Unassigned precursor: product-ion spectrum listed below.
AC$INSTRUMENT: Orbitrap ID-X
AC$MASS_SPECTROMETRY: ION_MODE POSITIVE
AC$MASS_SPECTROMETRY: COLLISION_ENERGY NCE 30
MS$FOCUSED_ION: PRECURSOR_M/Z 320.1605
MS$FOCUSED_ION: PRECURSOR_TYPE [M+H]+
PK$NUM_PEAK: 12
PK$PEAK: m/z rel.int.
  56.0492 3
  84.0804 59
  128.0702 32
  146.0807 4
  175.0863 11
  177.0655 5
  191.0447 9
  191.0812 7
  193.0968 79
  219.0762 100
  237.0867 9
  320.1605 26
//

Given [M+H]+, one obtains M = 320.1605 - 1.0073 = 319.1532 Da.
Formula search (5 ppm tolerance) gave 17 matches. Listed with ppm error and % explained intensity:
C16H21N3O4 +0.1 ppm, 100%
C11H22ClN7O2 +2.7 ppm, 61%
C10H22N7O3P +3.3 ppm, 87%
C9H18FN9O3 +4.9 ppm, 93%
C16H21N3O4 was retained as the molecular formula: +0.1 ppm, RDBE 8, best fragment agreement.
How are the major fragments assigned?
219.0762 C11H11N2O3+, loss of C5H11NO
193.0968 C10H13N2O2+, loss of C6H9NO2
191.0812 C10H11N2O2+, loss of C6H11NO2
191.0447 C9H7N2O3+, loss of C7H15NO
175.0863 C10H11N2O+, loss of C6H11NO3
128.0702 C6H10NO2+, loss of C10H12N2O2
84.0804 C5H10N+, loss of C11H12N2O4; tetrahydropyridinium (piperidine type)
The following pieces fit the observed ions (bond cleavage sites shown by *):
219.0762 *C(=O)N1CCCc2cc(C(=O)OC)cnc21
193.0968 *N1CCCc2cc(C(=O)OC)cnc21
191.0812 *N1CCCc2cc(C(=O)OC)cnc21
128.0702 *C(=O)N1CCCC(O)C1
Record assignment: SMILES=c1nc2c(cc1C(=O)OC)CCCN2C(=O)N1CCCC(O)C1; formula=C16H21N3O4
Stereoisomers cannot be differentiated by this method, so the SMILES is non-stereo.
